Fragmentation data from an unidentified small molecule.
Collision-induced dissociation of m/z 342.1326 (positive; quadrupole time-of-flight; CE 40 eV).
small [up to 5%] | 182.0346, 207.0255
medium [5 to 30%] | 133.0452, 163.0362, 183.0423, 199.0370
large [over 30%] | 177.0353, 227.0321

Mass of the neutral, [M+H]+ basis: 342.1326 - 1.0073 = 341.1253 Da
59 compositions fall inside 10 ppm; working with C17H18F3NO3 (+4.2 ppm; RDBE 8).
Breaking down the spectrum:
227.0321 C11H6F3O2+, loss of C6H13NO
199.0370 C10H6F3O+, loss of C7H13NO2
183.0423 C10H6F3+, loss of C7H13NO3
182.0346 C10H5F3+, loss of C7H14NO3
163.0362 C7H6F3O+, loss of C10H13NO2
Substructure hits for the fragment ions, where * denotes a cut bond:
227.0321 *C(=O)C1=Cc2ccccc2OC1C(F)(F)F
199.0370 *C1=Cc2ccccc2OC1C(F)(F)F
The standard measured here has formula C17H18F3NO3 and structure CC(NC(=O)C1=Cc2ccccc2OC1C(F)(F)F)C1CCOC1.
